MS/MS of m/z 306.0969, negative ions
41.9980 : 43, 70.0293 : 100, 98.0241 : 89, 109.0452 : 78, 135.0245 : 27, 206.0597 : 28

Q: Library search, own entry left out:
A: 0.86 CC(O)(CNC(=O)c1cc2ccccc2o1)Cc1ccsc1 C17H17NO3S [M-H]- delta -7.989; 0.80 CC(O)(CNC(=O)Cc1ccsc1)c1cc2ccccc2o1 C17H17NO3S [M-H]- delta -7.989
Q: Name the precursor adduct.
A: [M-H]-
Q: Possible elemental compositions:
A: C16H18FNO2S (-0.2 ppm), C7H20F2N5O2PS (-0.5 ppm), C9H18N5O5P (-1.2 ppm), C9H18FN7S2 (-2.4 ppm), C11H21F4NS2 (-3.2 ppm); 20 CHNOPSFCl formulas within 5 ppm
Q: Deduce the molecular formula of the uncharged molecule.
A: C16H18FNO2S
Q: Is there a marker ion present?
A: 41.9980 = cyanate
Q: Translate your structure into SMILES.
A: CC(O)(CNC(=O)Cc1ccc(F)cc1)Cc1ccsc1
Q: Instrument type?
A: Orbitrap ID-X
Q: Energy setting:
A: NCE 60%
